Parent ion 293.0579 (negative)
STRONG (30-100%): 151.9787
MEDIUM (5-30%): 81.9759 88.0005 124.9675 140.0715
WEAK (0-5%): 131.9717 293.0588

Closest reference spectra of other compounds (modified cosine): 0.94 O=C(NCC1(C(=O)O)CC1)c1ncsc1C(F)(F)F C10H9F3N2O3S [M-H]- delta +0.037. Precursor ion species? [M-H]-. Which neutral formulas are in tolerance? C13H11FN2O5 (-0.1 ppm), C10H16Cl2N4O2 (+0.5 ppm), C11H13F3N2O2S (+0.7 ppm), C11H16FO6P (-5.7 ppm), C6H16F2N4O3S2 (+6.8 ppm); 57 CHNOPSFCl formulas within 10 ppm. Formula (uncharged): C11H13F3N2O2S. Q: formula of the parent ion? C11H12F3N2O2S-. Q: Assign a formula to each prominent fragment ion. 151.9787 C4HF3NS-, 140.0715 C7H10NO2-, 81.9759 C3NS-. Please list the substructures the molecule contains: amide, alcohol, thiazole, trifluoromethyl. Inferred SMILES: O=C(NCC1(O)CCCC1)c1ncsc1C(F)(F)F. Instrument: Bruker timsTOF Pro 2. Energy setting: 20/40/60 eV combined. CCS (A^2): 160.1.
